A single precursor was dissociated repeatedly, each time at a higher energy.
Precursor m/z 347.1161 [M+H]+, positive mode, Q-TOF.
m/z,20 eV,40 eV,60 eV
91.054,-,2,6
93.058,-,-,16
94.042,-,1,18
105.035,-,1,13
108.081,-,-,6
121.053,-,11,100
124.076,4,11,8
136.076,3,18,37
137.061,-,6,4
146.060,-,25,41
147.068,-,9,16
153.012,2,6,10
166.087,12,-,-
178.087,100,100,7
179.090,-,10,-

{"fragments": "178.087 C10H12NO2+, 166.087 C9H12NO2+, 153.012 C8H6ClO+, 146.060 C9H8NO+, 136.076 C8H10NO+, 124.076 C7H10NO+, 105.035 C7H5O+, 93.058 C6H7N+", "formula": "C18H19ClN2O3", "smiles": "COc1ccc(CNC(=O)c2ccc(C)cc2Cl)cc1NC(C)=O"}
